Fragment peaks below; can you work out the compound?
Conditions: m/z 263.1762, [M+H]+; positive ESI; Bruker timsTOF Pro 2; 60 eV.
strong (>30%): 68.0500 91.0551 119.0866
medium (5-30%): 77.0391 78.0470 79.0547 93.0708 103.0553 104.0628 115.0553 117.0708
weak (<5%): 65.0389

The [M+H]+ assignment implies a neutral mass of 263.1762 - 1.0073 = 262.1689 Da.
Tolerance 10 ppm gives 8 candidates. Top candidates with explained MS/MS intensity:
C8H22N8S +0.4 ppm, 17%
C15H22N2O2 +3.0 ppm, 100%
C10H23ClN6 +6.3 ppm, 10%
C8H19FN8O +8.9 ppm, 62%
Formula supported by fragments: C15H22N2O2, +3.0 ppm, RDBE 6.
Taking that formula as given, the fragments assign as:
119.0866 C9H11+, loss of C6H12N2O2
117.0708 C9H9+, loss of C6H14N2O2
115.0553 C9H7+, loss of C6H16N2O2
104.0628 C8H8+, loss of C7H15N2O2
103.0553 C8H7+, loss of C7H16N2O2
93.0708 C7H9+, loss of C8H14N2O2
91.0551 C7H7+, loss of C8H16N2O2; benzyl/tropylium
77.0391 C6H5+, loss of C9H18N2O2; phenyl
68.0500 C4H6N+, loss of C11H17NO2
ID: C1(OC)CNCC1NC(=O)Cc1cc(C)ccc1C  FORMULA: C15H22N2O2
